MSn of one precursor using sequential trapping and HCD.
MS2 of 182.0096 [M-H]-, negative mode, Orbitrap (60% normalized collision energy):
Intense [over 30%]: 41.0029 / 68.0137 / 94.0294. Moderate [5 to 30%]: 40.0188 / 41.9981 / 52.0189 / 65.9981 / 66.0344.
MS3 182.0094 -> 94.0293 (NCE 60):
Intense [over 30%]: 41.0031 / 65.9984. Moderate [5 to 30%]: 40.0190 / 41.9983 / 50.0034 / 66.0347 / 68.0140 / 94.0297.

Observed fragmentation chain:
C7H4NO5- -(C2O4)-> C5H4NO-
Formula:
C7H5NO5
Any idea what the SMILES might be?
O=C(O)c1cc(=O)cc(C(=O)O)[nH]1
Give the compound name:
Chelidamic acid
